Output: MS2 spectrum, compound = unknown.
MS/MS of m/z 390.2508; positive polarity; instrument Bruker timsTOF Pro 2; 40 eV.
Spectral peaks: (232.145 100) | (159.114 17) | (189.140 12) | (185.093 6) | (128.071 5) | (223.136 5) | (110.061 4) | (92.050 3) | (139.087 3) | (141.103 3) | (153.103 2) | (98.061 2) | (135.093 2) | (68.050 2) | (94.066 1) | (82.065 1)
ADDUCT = [M+H]+
FORMULA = C20H31N5O3
RDBE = 8
GROUPS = amide; alcohol; tertiary amine; urea; pyridine; piperidine; pyrrolidine
SMILES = CNC(=O)CC1CN(C(=O)NCC2CCN(Cc3ccncc3)CC2)CC1O
